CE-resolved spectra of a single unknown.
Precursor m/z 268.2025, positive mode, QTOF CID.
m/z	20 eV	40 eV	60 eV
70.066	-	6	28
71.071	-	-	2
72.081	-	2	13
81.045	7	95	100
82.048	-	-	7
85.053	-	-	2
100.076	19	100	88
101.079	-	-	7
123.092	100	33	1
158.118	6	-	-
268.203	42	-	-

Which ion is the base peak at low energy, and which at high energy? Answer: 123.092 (C7H11N2+) and 81.045 (C4H5N2+), respectively.
{"adduct": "[M+H]+", "fragments": "123.092 C7H11N2+; 100.076 C5H10NO+; 81.045 C4H5N2+; 72.081 C4H10N+; 70.066 C4H8N+", "formula": "C14H25N3O2", "smiles": "n1ccn(C(C)C)c1CN1CCOCC1CCOC"}
